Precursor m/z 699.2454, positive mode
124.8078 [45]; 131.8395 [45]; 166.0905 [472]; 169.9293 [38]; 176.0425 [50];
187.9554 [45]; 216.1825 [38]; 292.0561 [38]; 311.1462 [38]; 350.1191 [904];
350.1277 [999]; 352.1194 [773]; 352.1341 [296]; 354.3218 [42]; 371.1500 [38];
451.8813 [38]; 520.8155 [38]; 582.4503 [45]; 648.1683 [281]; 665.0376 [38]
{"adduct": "[2M+H]+", "neutral_mass": "349.1193", "formula": "C17H20ClN3O3", "instrument": "Bruker timsTOF Pro 2", "collision_energy": "40 eV", "ccs": "250.5"}
